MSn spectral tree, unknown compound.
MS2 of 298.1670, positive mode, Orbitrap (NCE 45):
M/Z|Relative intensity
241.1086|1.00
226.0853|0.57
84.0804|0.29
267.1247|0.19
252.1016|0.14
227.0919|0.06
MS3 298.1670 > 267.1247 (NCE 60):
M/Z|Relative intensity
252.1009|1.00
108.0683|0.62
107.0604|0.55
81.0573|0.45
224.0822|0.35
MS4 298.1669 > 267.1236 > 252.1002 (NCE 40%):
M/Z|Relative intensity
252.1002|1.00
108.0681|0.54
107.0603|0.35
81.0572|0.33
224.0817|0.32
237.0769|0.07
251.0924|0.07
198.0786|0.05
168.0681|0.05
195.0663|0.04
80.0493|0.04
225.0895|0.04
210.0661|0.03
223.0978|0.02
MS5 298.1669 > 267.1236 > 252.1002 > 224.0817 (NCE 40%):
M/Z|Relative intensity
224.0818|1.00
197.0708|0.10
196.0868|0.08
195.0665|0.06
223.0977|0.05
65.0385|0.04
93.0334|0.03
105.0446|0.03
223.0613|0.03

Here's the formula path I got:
C16H20N5O+ -(CH5N)-> C15H15N4O+ -(CH3)-> C14H12N4O+ -(CH2N)-> C13H10N3O+
- Give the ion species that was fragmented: [M+H]+
- Formula: C16H19N5O
- Proposed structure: CN1CCN(c2cc3c(nn2)Oc2ccccc2N3C)CC1
- Known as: Pipofezine
